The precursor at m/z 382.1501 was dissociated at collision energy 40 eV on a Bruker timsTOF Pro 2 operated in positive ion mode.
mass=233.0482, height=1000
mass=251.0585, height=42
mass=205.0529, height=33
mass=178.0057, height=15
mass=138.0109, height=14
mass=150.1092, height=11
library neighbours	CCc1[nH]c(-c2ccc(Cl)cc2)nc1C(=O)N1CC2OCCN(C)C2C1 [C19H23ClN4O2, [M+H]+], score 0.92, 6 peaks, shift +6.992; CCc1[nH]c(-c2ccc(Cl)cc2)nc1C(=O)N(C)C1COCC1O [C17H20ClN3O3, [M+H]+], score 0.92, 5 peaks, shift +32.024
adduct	[M+H]+
formula	C19H22ClF2N3O
precursor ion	C19H23ClF2N3O+
smiles	CCc1[nH]c(-c2ccc(Cl)cc2)nc1C(=O)N(C)C1CCC(F)(F)CC1
name	2-(4-chlorophenyl)-N-(4,4-difluorocyclohexyl)-5-ethyl-N-methyl-1H-imidazole-4-carboxamide
